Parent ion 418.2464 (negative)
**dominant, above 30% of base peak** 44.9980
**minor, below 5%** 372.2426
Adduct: [M+HCOO]-
Neutral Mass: 373.2478
Formula: C20H31N5O2
Smiles: CC1CCN(C(=O)N2CC(CNC(=O)C3CC3)C(c3cncn3C)C2)CC1
Instrument: Orbitrap ID-X
Collision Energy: NCE 20
